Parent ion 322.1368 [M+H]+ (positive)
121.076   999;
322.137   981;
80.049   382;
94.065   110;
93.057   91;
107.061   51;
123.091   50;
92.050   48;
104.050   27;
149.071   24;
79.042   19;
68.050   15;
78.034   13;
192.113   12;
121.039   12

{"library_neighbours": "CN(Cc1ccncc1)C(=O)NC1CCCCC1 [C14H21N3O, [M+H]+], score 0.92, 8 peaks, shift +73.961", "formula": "C16H17F2N3O2", "rdbe": "9", "name": "1-[2-(3,4-difluorophenoxy)ethyl]-3-methyl-3-[(pyridin-4-yl)methyl]urea", "smiles": "CN(Cc1ccncc1)C(=O)NCCOc1ccc(F)c(F)c1", "instrument": "Bruker timsTOF Pro 2", "collision_energy": "stepped 20/40/60 eV", "ccs": "166.2"}
